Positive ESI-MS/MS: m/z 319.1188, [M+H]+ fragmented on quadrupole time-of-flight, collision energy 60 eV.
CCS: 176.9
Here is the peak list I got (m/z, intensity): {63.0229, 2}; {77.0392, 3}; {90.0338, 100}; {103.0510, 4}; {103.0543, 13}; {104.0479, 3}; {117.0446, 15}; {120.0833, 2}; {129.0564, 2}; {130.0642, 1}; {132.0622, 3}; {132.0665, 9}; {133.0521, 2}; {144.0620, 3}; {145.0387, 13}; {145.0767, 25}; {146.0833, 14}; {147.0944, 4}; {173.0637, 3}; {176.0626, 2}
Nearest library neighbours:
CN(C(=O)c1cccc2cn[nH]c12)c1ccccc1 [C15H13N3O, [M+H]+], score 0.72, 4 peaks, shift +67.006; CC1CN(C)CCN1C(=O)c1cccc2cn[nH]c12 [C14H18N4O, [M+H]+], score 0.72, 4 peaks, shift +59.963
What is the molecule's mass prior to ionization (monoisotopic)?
318.1117
Formula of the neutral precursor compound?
C18H14N4O2
Peak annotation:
146.0833 C9H10N2+, 145.0767 C9H9N2+, 117.0446 C7H5N2+
Class-specific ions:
77.0392 = phenyl
Output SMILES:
n1[nH]c(=O)c2ccccc2c1C(=O)Nc1ccc2[nH]c(C)cc2c1
